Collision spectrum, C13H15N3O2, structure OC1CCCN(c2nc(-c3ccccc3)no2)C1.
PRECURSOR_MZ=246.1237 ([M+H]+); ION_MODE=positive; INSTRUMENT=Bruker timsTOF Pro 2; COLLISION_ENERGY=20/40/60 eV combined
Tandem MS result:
high (30-100%) at m/z 84.081 [C5H10N+] 128.072 246.124 [C13H16N3O2+].
mid (5-30%) at m/z 67.055 [C5H7+] 82.066 [C5H8N+] 85.065 [C5H9O+] 104.050 145.041 [C8H5N2O+].
low (0-5%) at m/z 65.039 [C5H5+] 77.039 [C6H5+] 111.045.
